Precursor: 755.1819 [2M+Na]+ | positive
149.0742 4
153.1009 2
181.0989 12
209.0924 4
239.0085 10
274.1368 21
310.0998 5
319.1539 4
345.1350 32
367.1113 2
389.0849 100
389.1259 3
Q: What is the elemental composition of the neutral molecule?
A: C16H16F2N4O2S
Q: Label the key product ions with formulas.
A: 239.0085 C10H5F2N2OS+
Q: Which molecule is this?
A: 2-[(3,5-difluorophenyl)amino]-N-ethyl-N-(2-oxopyrrolidin-3-yl)-1,3-thiazole-4-carboxamide
Q: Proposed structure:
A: CCN(C(=O)c1csc(Nc2cc(F)cc(F)c2)n1)C1CCNC1=O
Q: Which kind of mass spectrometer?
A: Bruker timsTOF Pro 2
Q: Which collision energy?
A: 60 eV
Q: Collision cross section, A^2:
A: 259.2
